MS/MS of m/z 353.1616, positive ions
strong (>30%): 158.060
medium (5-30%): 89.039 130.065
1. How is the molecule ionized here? [M+H]+
2. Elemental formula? C19H20N4O3
3. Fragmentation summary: 158.060 C10H8NO+, 130.065 C9H8N+
4. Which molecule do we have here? 2-[(3aS,6aS)-3a-(5-methyl-1,3,4-oxadiazol-2-yl)-hexahydro-1H-furo[3,4-c]pyrrole-5-carbonyl]-1-methyl-1H-indole
5. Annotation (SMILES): Cc1nnc(C23COCC2CN(C(=O)c2cc4ccccc4n2C)C3)o1
6. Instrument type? Bruker timsTOF Pro 2
7. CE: 40 eV
8. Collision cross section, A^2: 265.3
